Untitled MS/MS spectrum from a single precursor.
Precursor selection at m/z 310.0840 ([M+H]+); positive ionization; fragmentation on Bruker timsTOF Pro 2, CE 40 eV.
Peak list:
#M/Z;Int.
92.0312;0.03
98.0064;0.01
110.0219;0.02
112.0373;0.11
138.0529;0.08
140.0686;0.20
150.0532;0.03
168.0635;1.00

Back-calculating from [M+H]+, 310.0840 - 1.0073 yields a neutral mass of 309.0767 Da.
10 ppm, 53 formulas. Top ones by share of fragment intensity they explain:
C11H14F3N3O2S +2.7 ppm, 100%
C9H11N9O2S +3.5 ppm, 100%
C11H9F2N7O2 -6.0 ppm, 100%
C8H12F5N3O4 +6.2 ppm, 100%
C13H12F5NO2 -6.8 ppm, 100%
C9H11N9O2S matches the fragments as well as C11H14F3N3O2S; still, the formula is C11H14F3N3O2S (+2.7 ppm, RDBE 5).
Reading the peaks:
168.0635 C6H9F3NO+, loss of C5H6N2OS
140.0686 C5H9F3N+, loss of C6H6N2O2S
138.0529 C5H7F3N+, loss of C6H8N2O2S
112.0373 C3H5F3N+, loss of C8H10N2O2S
Likely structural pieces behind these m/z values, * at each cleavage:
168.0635 *C1COCCN1CC(F)(F)F
112.0373 *CN(*)CC(F)(F)F
The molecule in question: N-[(1,3-thiazol-2-yl)methyl]-4-(2,2,2-trifluoroethyl)morpholine-3-carboxamide (C11H14F3N3O2S), SMILES n1ccsc1CNC(=O)C1COCCN1CC(F)(F)F.
